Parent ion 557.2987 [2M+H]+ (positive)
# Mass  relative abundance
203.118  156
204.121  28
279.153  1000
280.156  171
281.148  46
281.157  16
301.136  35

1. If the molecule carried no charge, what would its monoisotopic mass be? 278.1453
2. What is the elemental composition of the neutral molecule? C15H22N2OS
3. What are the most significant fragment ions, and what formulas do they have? 279.153 C15H23N2OS+, 203.118 C12H15N2O+
4. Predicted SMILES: CC(C)SCc1cccc(NC2CCN(C)C2=O)c1
5. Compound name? 1-methyl-3-({3-[(propan-2-ylsulfanyl)methyl]phenyl}amino)pyrrolidin-2-one
6. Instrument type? Bruker timsTOF Pro 2
7. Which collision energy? 20 eV
8. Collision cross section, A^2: 230.1
